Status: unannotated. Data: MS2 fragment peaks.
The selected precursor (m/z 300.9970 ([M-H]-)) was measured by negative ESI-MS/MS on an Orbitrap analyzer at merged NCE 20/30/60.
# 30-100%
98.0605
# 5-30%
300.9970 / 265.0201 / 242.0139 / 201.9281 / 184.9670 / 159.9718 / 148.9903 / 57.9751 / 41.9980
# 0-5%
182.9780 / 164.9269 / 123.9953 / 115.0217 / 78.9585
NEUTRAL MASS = 302.0047
FORMULA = C12H12Cl2N2OS
RDBE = 7
GROUPS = amide, aniline nitrogen, benzene ring, aryl chloride
SMILES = Clc1cc(Cl)ccc1NC(=S)NC(=O)C1CCC1
